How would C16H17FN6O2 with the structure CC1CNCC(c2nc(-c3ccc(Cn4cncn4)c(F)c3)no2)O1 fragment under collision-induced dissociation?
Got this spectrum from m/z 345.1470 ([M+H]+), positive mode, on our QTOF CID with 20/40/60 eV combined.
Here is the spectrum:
m/z 70.066 : 12 | 71.073 : 5 | 99.069 : 10 | 100.076 : 9 | 107.030 : 3 | 108.038 : 4 | 109.045 : 3 | 134.041 : 17 | 135.048 : 11 | 136.056 : 4 | 149.052 : 9 | 150.036 : 27 | 163.067 : 3 | 203.062 : 33 | 276.115 : 100 | 345.147 : 72.
CCS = 195.8
